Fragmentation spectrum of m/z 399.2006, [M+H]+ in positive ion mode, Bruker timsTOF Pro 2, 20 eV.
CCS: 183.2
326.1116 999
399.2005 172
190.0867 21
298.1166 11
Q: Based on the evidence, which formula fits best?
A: C19H25F3N4O2
Q: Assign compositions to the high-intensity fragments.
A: 326.1116 C15H15F3N3O2+
Q: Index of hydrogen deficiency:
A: 8
Q: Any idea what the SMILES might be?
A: CCN(CC)Cc1ccc(C(=O)N2CCCC(n3ccc(C(F)(F)F)n3)C2)o1
